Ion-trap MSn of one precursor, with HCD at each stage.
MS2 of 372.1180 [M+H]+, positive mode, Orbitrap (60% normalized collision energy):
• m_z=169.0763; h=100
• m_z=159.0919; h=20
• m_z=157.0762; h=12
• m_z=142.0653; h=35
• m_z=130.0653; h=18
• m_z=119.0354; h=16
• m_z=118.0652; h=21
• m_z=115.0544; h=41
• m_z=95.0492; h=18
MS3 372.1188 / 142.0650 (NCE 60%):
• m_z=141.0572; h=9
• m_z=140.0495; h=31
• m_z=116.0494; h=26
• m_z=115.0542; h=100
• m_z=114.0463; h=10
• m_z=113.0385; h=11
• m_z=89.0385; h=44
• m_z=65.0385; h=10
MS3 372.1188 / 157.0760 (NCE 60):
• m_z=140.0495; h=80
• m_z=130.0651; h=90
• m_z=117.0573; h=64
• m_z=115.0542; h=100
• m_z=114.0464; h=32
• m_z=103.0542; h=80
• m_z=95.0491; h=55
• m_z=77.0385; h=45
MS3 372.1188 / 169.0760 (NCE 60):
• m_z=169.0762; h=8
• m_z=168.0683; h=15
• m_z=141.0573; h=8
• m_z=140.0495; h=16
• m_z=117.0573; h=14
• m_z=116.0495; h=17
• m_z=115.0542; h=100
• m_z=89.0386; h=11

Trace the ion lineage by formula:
C17H13F3N7+, minus C7H5F3N6 gives C10H8N+
C17H13F3N7+, minus C7H4F3N5 gives C10H9N2+
C17H13F3N7+, minus C6H4F3N5 gives C11H9N2+
FORMULA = C17H12F3N7
SMILES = FC(F)(F)c1nc(N2Cc3cnn(-c4ccccc4)c3C2)c2[nH]cnc2n1
